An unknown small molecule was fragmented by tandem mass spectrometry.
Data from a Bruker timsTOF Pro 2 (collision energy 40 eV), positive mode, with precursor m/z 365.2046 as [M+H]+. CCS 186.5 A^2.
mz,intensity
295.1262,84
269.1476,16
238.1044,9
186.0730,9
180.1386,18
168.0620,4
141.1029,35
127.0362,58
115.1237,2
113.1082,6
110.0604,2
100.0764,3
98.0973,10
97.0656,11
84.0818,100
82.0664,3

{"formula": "C20H26F2N2O2", "groups": "amide; benzene ring; piperidine; aryl fluoride", "smiles": "CC(C(=O)N1CCCC(N(C)C(=O)Cc2ccc(F)c(F)c2)C1)C1CC1", "name": "N-[1-(2-cyclopropylpropanoyl)piperidin-3-yl]-2-(3,4-difluorophenyl)-N-methylacetamide"}
